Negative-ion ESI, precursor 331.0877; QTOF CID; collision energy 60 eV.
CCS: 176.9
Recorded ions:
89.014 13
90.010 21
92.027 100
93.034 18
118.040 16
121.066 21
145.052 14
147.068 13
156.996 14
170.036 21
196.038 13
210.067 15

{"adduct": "[M-H]-", "neutral_mass": "332.0943", "precursor_ion": "C15H15N4O3S-", "fragments": "156.996 C6H5O3S-, 147.068 C7H7N4-, 145.052 C7H5N4-, 121.066 C8H9O-, 118.040 C6H4N3-, 93.034 C6H5O-, 90.010 C4N3-, 89.014 C5HN2-", "formula": "C15H16N4O3S", "rdbe": "10", "groups": "aniline nitrogen, nitrile, sulfonamide, benzene ring, pyrazole", "smiles": "n1[nH]c(NS(=O)(=O)c2cccc(OCC)c2)c(C#N)c1C1CC1"}
